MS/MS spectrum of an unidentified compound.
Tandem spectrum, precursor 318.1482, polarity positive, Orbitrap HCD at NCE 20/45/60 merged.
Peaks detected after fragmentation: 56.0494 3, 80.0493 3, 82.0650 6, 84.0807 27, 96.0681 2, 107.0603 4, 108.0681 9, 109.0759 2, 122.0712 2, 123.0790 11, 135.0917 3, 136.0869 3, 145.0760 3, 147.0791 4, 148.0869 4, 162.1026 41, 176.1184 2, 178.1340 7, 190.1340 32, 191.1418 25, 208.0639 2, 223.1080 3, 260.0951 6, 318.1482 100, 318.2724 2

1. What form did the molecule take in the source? [M+H]+
2. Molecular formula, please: C16H20ClN5
3. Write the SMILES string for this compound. n1c(C)cc(CNc2ccc(Cl)cn2)nc1N1CCCCC1
